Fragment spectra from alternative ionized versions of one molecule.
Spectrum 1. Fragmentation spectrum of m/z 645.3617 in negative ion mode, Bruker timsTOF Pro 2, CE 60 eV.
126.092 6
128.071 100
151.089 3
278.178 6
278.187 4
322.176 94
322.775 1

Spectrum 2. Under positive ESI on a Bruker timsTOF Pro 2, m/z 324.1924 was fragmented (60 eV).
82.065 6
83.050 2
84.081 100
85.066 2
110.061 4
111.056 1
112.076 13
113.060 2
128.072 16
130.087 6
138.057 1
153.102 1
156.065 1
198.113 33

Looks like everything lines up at 323.1845 from 645.3617 as [2M-H]-, 323.1851 from 324.1924 as [M+H]+ neutral.
Formula	C16H25N3O4
Fragments	from the [M+H]+ precursor, 198.113 C10H16NO3+, 128.072 C6H10NO2+, 112.076 C6H10NO+, 84.081 C5H10N+, 82.065 C5H8N+
Smiles	CC1(C(=O)O)CCN(C(=O)CCCc2nc(C(C)(C)C)no2)C1
